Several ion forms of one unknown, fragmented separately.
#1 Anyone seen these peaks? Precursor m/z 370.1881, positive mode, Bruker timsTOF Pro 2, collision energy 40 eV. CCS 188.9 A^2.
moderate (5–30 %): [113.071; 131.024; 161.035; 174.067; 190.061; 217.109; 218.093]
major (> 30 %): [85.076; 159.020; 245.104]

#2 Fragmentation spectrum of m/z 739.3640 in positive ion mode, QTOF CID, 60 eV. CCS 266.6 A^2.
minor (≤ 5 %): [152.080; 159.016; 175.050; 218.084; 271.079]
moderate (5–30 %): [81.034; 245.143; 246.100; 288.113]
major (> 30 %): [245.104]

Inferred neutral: 369.1808 from 370.1881 as [M+H]+, 369.1784 from 739.3640 as [2M+H]+
Question: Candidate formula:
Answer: C19H23N5O3
Question: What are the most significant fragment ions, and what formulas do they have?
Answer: from the [2M+H]+ precursor, 246.100 C11H12N5O2+; 245.104 C12H13N4O2+; 81.034 C5H5O+
Question: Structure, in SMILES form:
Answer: CC1CCCC1NC(=O)N1CCN(c2oc(-c3ccco3)nc2C#N)CC1
